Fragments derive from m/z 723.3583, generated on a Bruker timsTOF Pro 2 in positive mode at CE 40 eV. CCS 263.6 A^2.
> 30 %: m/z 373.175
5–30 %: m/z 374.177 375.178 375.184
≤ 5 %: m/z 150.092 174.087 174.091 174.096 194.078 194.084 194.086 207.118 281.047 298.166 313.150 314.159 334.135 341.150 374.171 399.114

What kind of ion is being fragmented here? [2M+Na]+. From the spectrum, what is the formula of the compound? C18H26N2O5. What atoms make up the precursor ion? C36H52N4NaO10+. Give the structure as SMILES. C(=O)(O)C1(COC)CCCN1CC(=O)N(C)Cc1ccccc1OC.
